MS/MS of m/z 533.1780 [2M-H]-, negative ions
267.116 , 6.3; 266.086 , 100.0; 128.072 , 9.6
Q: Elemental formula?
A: C13H17NO3S
Q: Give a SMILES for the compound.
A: Cc1ccc(CC(=O)N2CCCC(C(=O)O)C2)s1
Q: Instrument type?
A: Bruker timsTOF Pro 2
Q: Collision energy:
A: 20 eV
Q: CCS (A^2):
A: 225.7
